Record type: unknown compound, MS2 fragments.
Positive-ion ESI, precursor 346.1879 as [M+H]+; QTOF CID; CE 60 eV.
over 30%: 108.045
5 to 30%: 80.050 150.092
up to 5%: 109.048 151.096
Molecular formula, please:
C17H23N5O3
Structural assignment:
Cc1c(C(=O)N2CC3COCC3(c3nnc(N)o3)C2)ccn1C(C)C
